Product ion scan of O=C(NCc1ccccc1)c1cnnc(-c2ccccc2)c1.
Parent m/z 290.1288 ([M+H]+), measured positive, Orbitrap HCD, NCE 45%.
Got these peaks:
strong (>30%): 54.0336 91.0540 [C7H7+] 157.0761 [C10H9N2+] 185.0712 [C11H9N2O+]
medium (5-30%): 79.0541 [C6H7+] 104.0492 [C7H6N+] 106.0648 [C7H8N+] 130.0651 147.0666 156.0680 [C10H8N2+] 158.0601 164.0933 290.1276 [C18H16N3O+]
